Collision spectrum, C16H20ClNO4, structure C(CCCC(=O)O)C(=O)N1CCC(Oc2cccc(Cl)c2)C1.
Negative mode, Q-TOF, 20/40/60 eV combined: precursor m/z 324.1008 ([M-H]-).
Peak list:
big peaks (above 30% of base peak): 126.996 [C6H4ClO-]
mid-size peaks (5-30%): 83.050 [C5H7O-], 196.098 [C10H14NO3-], 324.103 [C16H19ClNO4-]
small peaks (below 5%): 81.034 [C5H5O-]
Collision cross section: 175.7
